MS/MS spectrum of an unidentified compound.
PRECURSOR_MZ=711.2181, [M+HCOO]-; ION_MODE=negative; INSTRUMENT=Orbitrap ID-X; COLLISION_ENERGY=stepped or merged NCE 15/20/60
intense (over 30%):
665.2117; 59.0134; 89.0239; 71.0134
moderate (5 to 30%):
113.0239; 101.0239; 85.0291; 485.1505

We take [M+HCOO]-, so the intact neutral weighs 711.2181 - 44.9982 = 666.2199 Da.
Formula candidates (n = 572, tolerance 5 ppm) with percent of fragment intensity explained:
C30H31FN8O9 +0.1 ppm, 70%
C32H34F4N2O9 -0.2 ppm, 70%
C24H42O21 -2.9 ppm, 97%
Looks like C24H42O21 is the answer: fragments fit, -2.9 ppm, RDBE 4.
Candidate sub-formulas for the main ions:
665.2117 C24H41O21-, loss of formic acid from the adduct (CH2O2)
113.0239 C5H5O3-, loss of C20H38O20; hexuronic-acid or hexose ring fragment
101.0239 C4H5O3-, loss of C21H38O20
89.0239 C3H5O3-, loss of C22H38O20
85.0291 C4H5O2-, loss of C21H38O21
71.0134 C3H3O2-, loss of C22H40O21
59.0134 C2H3O2-, loss of C23H40O21; acetate or sugar cross-ring ion
Which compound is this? Nystose, C24H42O21, SMILES OCC1OC(OC2(COC3(COC4(CO)OC(CO)C(O)C4O)OC(CO)C(O)C3O)OC(CO)C(O)C2O)C(O)C(O)C1O.
Biosynthetic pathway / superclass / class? Carbohydrates; Saccharides; Polysaccharides
Which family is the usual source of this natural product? Asteraceae
